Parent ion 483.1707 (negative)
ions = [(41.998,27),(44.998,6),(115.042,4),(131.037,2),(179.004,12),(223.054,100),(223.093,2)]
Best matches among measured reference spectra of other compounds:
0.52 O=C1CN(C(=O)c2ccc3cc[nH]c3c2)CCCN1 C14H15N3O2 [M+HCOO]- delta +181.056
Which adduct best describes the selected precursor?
[M+HCOO]-
Which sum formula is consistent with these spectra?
C23H26N4O3S
What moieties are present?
amide, sulfonamide, benzene ring, indole
What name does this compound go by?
5-(DIMETHYLSULFAMOYL)-1-ETHYL-N-[2-(1H-INDOL-3-YL)ETHYL]-1H-INDOLE-2-CARBOXAMIDE
Molecular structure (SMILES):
CCn1c(C(=O)NCCc2c[nH]c3ccccc23)cc2cc(S(=O)(=O)N(C)C)ccc21
MS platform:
Orbitrap ID-X
Collision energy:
NCE 60%
